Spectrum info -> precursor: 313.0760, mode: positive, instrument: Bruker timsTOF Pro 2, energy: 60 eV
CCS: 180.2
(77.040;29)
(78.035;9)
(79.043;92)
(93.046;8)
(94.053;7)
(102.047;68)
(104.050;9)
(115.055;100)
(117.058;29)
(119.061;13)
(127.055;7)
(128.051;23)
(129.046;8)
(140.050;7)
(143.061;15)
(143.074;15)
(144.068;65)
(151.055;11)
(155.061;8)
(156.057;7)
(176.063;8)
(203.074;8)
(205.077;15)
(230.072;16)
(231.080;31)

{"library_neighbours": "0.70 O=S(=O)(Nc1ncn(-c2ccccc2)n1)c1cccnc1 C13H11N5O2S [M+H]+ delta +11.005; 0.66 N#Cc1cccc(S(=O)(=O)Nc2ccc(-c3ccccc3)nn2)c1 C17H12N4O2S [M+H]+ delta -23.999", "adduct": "[M+H]+", "neutral_mass": "312.0681", "formula": "C15H12N4O2S", "fragments": "155.061 C10H7N2+, 140.050 C10H6N+, 79.043 C5H5N+, 78.035 C5H4N+, 77.040 C6H5+", "diagnostic_ions": "77.040 = phenyl", "smiles": "O=S(=O)(Nc1ccc(-c2ccccc2)nn1)c1cccnc1"}
